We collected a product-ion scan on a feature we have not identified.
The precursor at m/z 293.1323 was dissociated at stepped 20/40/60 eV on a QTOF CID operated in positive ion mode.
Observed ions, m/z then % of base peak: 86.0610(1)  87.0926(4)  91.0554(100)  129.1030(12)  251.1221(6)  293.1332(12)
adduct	[M+H]+
formula	C15H20N2O2S
smiles	CC(=O)N1CCN(C(=O)CSCc2ccccc2)CC1
